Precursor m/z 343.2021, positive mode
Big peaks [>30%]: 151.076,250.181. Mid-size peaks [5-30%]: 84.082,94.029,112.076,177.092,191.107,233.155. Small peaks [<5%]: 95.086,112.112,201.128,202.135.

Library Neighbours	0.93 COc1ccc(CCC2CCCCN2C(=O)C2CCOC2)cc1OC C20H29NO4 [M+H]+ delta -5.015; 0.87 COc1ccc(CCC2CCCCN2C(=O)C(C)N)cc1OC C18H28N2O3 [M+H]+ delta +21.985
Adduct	[M+H]+
Candidate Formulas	C20H26N2O3 (+1.4 ppm), C15H27ClN6O (+3.9 ppm), C15H26F4N2O2 (+5.2 ppm), C20H26F4 (-6.5 ppm); 39 CHNOPSFCl formulas within 10 ppm
Formula	C20H26N2O3
Fragments	250.181 C15H24NO2+, 233.155 C15H21O2+, 191.107 C12H15O2+, 177.092 C11H13O2+, 151.076 C9H11O2+, 112.076 C6H10NO+, 94.029 C5H4NO+, 84.082 C5H10N+
Smiles	COc1ccc(CCC2CCCCN2C(=O)c2ccc[nH]2)cc1OC
Instrument	Bruker timsTOF Pro 2
Collision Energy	40 eV
Ccs	175.4
